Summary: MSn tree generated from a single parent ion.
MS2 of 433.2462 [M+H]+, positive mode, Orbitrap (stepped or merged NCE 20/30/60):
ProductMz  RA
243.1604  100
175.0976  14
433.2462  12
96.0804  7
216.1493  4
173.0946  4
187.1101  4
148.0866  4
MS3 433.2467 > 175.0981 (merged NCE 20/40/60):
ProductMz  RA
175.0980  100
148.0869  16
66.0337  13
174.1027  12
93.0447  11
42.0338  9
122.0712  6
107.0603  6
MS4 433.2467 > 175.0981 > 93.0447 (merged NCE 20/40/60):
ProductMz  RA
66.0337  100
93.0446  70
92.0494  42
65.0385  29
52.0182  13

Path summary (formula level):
C23H29N8O+ -(C14H18N4O)-> C9H11N4+ -(C4H6N2)-> C5H5N2+
Formula: C23H28N8O. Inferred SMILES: Cc1cc(N2CCC(COc3cc(-n4nc(C)cc4C)ncn3)CC2)n2nc(C)cc2n1.
